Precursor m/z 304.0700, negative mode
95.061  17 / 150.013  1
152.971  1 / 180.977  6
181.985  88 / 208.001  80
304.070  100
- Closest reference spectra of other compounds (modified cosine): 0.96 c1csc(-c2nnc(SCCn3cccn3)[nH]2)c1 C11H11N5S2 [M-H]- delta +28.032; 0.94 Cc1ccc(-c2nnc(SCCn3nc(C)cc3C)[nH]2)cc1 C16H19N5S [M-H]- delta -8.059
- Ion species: [M-H]-
- Monoisotopic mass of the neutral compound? 305.0769
- Which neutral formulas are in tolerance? C9H12FN5O6 (+0.4 ppm), C13H15N5S2 (+1.3 ppm), C8H19NO9S (-2.5 ppm), C8H16FNO10 (+4.8 ppm), C7H11F4N5O4 (+8.4 ppm); 56 CHNOPSFCl formulas within 10 ppm
- What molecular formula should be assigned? C13H15N5S2
- Which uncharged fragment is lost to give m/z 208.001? C5H8N2
- Putative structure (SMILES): Cc1cc(C)n(CCSc2nnc(-c3cccs3)[nH]2)n1
- Which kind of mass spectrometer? Bruker timsTOF Pro 2
- Collision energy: 20 eV
- CCS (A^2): 174.0
